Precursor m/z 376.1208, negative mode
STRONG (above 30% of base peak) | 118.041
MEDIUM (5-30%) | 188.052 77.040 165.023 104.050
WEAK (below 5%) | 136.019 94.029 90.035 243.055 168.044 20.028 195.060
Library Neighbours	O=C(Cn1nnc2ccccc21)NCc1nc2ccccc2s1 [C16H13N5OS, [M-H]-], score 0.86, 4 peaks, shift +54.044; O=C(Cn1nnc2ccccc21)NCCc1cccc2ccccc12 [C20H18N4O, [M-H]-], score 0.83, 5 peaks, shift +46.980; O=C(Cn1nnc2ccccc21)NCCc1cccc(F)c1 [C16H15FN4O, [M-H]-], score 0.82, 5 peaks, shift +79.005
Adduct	[M-H]-
Formula	C20H16FN5O2
Name	2-(1H-1,2,3-benzotriazol-1-yl)-N-{[3-fluoro-4-(pyridin-3-yloxy)phenyl]methyl}acetamide
Smiles	c1(Oc2cccnc2)ccc(CNC(=O)Cn2nnc3ccccc32)cc1F
Instrument	Bruker timsTOF Pro 2
Collision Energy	40 eV
Ccs	194.7
